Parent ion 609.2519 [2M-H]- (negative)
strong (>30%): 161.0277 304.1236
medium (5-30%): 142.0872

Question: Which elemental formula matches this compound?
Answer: C13H23NO5S
Question: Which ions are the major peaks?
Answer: 304.1236 C13H22NO5S-; 161.0277 C6H9O3S-; 142.0872 C7H12NO2-
Question: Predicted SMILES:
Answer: CC(C)(C)S(=O)(=O)CC(=O)N1CCC(CC(=O)O)CC1
Question: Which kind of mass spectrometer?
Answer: Bruker timsTOF Pro 2
Question: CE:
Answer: 40 eV
Question: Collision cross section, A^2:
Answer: 242.9
